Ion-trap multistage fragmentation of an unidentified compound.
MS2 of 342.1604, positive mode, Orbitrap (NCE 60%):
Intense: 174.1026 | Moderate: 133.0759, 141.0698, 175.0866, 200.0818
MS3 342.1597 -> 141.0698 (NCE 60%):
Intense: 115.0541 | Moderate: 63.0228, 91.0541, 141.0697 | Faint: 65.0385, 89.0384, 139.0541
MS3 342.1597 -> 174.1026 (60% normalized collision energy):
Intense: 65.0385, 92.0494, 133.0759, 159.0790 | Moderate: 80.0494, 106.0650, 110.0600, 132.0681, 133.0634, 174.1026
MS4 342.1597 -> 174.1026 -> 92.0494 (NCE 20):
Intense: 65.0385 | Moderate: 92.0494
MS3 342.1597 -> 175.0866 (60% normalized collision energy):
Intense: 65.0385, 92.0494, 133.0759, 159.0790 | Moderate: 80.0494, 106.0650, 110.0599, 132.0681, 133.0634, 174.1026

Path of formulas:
C22H20N3O+ -(C11H11N3O)-> C11H9+
C22H20N3O+ -(C12H8O)-> C10H12N3+
Ionized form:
[M+H]+
Neutral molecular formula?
C22H19N3O
Predicted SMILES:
Cc1nc2ccc(NC(=O)Cc3cccc4ccccc34)cc2nc1C
